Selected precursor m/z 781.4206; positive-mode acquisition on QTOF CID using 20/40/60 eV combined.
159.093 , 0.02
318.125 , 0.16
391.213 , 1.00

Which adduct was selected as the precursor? [2M+H]+
What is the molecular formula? C23H26N4O2
SMILES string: CCC(C)NC(=O)c1cccc(CNC(=O)c2cnc(C)n2-c2ccccc2)c1
